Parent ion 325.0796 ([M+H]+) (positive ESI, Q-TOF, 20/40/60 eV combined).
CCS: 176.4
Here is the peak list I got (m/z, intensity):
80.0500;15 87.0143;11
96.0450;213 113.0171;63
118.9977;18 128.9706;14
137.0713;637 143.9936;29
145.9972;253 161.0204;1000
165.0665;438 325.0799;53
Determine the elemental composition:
C13H16N4O2S2
Substructures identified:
amide, thioether, thiazole, pyrimidine
Tentative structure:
n1c(C)[nH]c(=O)c(CC(=O)Nc2nc(C)c(SC)s2)c1C
